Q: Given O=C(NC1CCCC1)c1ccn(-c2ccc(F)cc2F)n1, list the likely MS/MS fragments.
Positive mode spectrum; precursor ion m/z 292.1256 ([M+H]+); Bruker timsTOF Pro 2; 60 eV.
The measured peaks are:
Tall, > 30 % at m/z 125.020, 132.025, 152.031, 159.036, 178.034, 207.037.
Medium, 5–30 % at m/z 113.020, 179.042.
CCS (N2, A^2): 167.8
